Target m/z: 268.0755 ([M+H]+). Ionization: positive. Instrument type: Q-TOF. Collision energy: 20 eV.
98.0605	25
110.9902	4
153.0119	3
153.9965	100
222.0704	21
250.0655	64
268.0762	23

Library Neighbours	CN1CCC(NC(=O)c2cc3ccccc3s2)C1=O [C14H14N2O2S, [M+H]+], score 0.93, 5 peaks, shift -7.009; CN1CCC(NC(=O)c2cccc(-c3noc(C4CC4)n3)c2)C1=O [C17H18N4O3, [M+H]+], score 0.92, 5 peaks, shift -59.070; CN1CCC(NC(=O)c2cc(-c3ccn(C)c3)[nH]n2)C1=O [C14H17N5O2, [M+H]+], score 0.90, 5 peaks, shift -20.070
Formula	C11H13N3O3S
Rdbe	7
Smiles	CN1CCC(NC(=O)c2ccc(C(N)=O)s2)C1=O
Name	N2-(1-methyl-2-oxopyrrolidin-3-yl)thiophene-2,5-dicarboxamide
